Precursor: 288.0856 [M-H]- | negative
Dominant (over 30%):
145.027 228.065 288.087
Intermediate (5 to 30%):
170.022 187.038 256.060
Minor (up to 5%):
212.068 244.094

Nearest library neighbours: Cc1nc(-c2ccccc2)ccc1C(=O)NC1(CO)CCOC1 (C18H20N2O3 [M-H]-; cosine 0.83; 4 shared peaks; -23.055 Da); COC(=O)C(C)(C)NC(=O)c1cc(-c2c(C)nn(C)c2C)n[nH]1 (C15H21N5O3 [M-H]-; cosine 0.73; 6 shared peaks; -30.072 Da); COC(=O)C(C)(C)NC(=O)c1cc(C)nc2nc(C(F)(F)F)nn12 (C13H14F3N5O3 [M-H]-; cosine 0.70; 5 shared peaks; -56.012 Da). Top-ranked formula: C13H14F3NO3. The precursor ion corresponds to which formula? C13H13F3NO3-. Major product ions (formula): 256.060 C12H9F3NO2-; 228.065 C11H9F3NO-; 145.027 C7H4F3-. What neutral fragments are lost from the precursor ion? CH4O (methanol) to 256.060. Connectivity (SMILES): COC(=O)C(C)(C)NC(=O)c1ccc(C(F)(F)F)cc1. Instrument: Bruker timsTOF Pro 2. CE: stepped 20/40/60 eV. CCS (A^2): 162.8.
